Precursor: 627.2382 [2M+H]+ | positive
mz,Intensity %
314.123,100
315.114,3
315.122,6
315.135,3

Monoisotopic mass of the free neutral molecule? 313.1150
Top-ranked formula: C13H14F3N5O
MS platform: Bruker timsTOF Pro 2
Energy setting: 20 eV
